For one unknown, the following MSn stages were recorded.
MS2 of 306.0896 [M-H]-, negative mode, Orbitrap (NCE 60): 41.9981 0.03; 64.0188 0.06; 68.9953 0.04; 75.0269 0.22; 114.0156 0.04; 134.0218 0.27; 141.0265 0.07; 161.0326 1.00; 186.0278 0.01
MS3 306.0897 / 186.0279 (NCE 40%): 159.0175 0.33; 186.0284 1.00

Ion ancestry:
C12H15F3N3OS-, minus C5H12OS gives C7H3F3N3-
What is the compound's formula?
C12H16F3N3OS
Translate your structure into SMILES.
CC(C)SCCNC(=O)Nc1cc(C(F)(F)F)ccn1
Compound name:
3-[2-(propan-2-ylsulfanyl)ethyl]-1-[4-(trifluoromethyl)pyridin-2-yl]urea
